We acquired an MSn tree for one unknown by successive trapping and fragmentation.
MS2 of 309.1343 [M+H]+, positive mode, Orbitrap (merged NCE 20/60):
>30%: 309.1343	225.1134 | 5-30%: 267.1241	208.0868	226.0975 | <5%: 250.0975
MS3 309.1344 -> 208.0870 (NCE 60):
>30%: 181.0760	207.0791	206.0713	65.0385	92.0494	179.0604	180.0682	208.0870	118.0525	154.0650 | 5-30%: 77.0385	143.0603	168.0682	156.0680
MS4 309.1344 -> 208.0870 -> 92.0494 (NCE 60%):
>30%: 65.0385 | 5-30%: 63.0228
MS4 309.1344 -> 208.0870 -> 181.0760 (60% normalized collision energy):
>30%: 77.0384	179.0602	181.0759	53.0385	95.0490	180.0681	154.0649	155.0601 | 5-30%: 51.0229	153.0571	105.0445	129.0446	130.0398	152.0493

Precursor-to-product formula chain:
C17H17N4O2+ -(C4H7NO2)-> C13H10N3+ -(CHN)-> C12H9N2+
Formula	C17H16N4O2
Smiles	c1(NC(C)=O)cc(NC(C)=O)cc(-c2nc3ccccc3[nH]2)c1
